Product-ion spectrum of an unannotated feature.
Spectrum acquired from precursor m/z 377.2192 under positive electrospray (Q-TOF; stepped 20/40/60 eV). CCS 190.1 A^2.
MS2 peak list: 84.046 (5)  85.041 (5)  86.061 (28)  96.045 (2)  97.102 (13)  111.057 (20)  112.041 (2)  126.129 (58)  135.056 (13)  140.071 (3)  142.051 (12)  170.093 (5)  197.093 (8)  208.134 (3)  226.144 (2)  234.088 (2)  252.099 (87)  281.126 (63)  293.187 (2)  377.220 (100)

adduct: [M+H]+
neutral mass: 376.2111
precursor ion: C19H29N4O4+
fragments: 281.126 C12H17N4O4+, 252.099 C11H14N3O4+, 126.129 C8H16N+, 111.057 C5H7N2O+, 86.061 C4H8NO+
formula: C19H28N4O4
rdbe: 8
groups: amide; lactam; alcohol; pyrrolidine
smiles: Cc1nnc(C2CC(O)CN2C(=O)C2CC(=O)N(C3CCC(C)CC3)C2)o1
